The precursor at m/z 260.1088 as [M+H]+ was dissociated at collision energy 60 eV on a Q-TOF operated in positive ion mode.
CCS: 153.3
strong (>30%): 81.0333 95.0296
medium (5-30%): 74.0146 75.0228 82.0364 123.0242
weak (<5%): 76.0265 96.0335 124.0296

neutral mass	259.1009
candidate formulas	C10H17F4NS (-1.0 ppm), C15H14FNO2 (+2.6 ppm), C18H13NO (+7.0 ppm), C8H11F2N7O (+8.5 ppm); 16 CHNOPSFCl formulas within 10 ppm
formula	C15H14FNO2
groups	amide, benzene ring, furan, aryl fluoride
smiles	O=C(c1ccc(F)cc1)N(Cc1ccco1)C1CC1
